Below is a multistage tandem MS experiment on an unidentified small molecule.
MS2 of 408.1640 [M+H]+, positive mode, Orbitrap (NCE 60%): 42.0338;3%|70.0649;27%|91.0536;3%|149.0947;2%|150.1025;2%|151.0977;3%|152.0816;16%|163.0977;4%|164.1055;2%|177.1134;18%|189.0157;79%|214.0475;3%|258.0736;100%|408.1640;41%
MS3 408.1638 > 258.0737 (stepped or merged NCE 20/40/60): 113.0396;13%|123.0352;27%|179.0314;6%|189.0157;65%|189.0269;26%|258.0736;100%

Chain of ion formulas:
C19H21F3N5O2+ -(C7H10N4)-> C12H11F3NO2+
{"formula": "C19H20F3N5O2", "smiles": "CC1CN=C2C=C(N3CCN(C(=O)c4cccc(OC(F)(F)F)c4)CC3)N=CN21", "name": "1-{3-METHYL-2H,3H-IMIDAZO[1,2-C]PYRIMIDIN-7-YL}-4-[3-(TRIFLUOROMETHOXY)BENZOYL]PIPERAZINE"}
